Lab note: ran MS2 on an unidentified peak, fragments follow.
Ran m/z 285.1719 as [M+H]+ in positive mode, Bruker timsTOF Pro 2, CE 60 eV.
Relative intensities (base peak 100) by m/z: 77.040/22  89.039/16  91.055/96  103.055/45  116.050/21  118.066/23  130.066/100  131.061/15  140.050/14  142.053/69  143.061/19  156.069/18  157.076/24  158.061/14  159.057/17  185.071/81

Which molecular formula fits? C16H20N4O
Structure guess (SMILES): Cc1ccccc1-n1cc(C(=O)N(C)C2CCNC2)cn1
